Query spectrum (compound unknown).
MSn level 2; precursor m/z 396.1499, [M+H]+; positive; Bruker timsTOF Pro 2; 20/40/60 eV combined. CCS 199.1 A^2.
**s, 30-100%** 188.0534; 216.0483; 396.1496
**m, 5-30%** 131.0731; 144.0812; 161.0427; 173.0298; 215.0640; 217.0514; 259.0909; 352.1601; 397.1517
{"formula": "C20H21N5O2S", "smiles": "Cc1ccc(-c2nc(C(=O)N3CCN(c4cnn(C)c4)C(=O)C3)cs2)c(C)c1"}
